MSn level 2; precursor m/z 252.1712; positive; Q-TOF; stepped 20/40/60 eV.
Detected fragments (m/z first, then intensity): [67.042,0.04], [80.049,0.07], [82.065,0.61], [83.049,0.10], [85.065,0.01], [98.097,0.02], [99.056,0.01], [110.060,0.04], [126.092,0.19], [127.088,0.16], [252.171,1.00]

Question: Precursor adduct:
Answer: [M+H]+
Question: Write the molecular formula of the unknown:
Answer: C13H21N3O2
Question: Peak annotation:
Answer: 127.088 C6H11N2O+, 83.049 C5H7O+, 82.065 C5H8N+, 67.042 C4H5N+
Question: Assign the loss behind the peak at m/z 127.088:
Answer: C7H11NO
Question: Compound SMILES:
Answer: C1CC(Cc2nc(C3CCOCC3)no2)CCN1
Question: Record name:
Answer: 4-{[3-(oxan-4-yl)-1,2,4-oxadiazol-5-yl]methyl}piperidine
